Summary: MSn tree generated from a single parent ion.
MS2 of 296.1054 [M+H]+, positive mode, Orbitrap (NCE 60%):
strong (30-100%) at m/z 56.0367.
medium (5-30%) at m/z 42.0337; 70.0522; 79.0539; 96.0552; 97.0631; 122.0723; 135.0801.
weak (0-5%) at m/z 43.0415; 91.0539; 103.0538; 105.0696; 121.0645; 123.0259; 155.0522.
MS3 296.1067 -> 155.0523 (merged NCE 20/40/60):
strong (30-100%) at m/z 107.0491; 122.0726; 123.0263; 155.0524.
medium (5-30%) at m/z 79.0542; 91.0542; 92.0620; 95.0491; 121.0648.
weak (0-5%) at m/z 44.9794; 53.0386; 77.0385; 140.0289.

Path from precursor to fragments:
C13H18N3O3S+ -(C5H7N3O2)-> C8H11OS+
1. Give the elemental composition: C13H17N3O3S
2. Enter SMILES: COc1cc(C)c(S(=O)(=O)Nc2cn[nH]c2C)cc1C
